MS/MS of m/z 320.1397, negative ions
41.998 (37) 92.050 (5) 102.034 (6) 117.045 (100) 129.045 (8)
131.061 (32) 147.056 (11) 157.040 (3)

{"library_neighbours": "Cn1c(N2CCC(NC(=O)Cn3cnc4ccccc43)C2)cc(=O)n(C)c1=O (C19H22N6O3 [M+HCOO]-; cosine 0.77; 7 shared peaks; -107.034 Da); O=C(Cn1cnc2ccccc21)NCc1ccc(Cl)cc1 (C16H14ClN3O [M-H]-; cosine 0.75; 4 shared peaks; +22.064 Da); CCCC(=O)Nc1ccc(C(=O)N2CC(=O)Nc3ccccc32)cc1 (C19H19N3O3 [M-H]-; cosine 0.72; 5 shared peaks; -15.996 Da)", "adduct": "[M-H]-", "neutral_mass": "321.1477", "candidate_formulas": "C16H23ClF3N (-0.4 ppm), C9H17F2N9O2 (-1.1 ppm), C19H19N3O2 (-2.3 ppm), C12H24FN5S2 (+3.9 ppm), C13H24ClN3O4 (+4.5 ppm); 16 CHNOPSFCl formulas within 5 ppm", "formula": "C19H19N3O2", "diagnostic_ions": "41.998 = cyanate", "smiles": "O=C(Cn1cnc2ccccc21)NCC1Cc2ccccc2CO1", "instrument": "Orbitrap ID-X", "collision_energy": "NCE 60"}
